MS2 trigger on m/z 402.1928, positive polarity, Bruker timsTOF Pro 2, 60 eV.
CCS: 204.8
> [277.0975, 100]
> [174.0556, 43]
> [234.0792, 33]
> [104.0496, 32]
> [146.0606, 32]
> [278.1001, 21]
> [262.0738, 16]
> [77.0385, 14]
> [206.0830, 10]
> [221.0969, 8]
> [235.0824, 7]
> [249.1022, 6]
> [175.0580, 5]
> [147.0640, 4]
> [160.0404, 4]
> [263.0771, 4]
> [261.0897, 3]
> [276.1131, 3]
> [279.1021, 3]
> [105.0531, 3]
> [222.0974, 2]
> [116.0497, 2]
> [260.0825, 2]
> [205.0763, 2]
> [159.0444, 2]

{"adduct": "[M+H]+", "neutral_mass": "401.1852", "formula": "C23H23N5O2", "fragments": "277.0975 C17H13N2O2+, 276.1131 C17H14N3O+, 249.1022 C16H13N2O+, 206.0830 C14H10N2+, 77.0385 C6H5+", "diagnostic_ions": "77.0385 = phenyl", "smiles": "COc1ccc(-c2nn(-c3ccccc3)cc2C(=O)NCCCn2ccnc2)cc1"}
